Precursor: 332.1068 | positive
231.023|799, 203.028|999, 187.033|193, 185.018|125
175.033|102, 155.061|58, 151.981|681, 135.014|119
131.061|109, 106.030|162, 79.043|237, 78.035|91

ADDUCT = [M+H]+
CANDIDATE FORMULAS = C16H17N3O3S (+1.4 ppm), C14H22NO4PS (-3.6 ppm), C12H17N3O8 (-6.2 ppm), C12H13N9OS (+9.5 ppm), C11H21ClF2N3O2P (-9.9 ppm); 66 CHNOPSFCl formulas within 10 ppm
FORMULA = C16H17N3O3S
SMILES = O=C(Nc1ccsc1C(=O)NC1CCCOC1)c1ccncc1
NAME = N-{2-[(oxan-3-yl)carbamoyl]thiophen-3-yl}pyridine-4-carboxamide
INSTRUMENT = Bruker timsTOF Pro 2
COLLISION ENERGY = 60 eV
CCS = 188.4
